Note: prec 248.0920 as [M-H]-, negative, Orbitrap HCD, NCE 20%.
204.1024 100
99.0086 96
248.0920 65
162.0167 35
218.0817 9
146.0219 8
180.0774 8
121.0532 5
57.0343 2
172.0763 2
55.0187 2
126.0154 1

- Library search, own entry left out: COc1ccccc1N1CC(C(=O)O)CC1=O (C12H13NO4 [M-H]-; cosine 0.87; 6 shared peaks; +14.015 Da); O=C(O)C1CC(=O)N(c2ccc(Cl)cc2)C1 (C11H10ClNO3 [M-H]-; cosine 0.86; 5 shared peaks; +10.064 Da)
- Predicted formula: C13H15NO4
- Write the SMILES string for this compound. COc1ccc(C)cc1N1CC(C(=O)O)CC1=O
